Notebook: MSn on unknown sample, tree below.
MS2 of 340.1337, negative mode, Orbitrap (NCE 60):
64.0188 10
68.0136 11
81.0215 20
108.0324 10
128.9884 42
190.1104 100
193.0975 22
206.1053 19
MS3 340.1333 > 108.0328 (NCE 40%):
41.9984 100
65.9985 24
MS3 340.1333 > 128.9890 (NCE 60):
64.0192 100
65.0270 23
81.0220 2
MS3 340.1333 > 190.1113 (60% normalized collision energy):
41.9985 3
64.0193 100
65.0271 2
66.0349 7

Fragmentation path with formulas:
C15H22N3O4S- -(C10H18NO3S)-> C5H4N2O-
C15H22N3O4S- -(C11H19N2O2)-> C4H3NO2S-
C15H22N3O4S- -(C4H8NO3S)-> C11H14N2O-
Which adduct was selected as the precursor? [M-H]-
Empirical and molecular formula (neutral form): C15H23N3O4S
Predicted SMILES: O=C(NC1CCCCC1)c1cc(S(=O)(=O)N2CCOCC2)c[nH]1
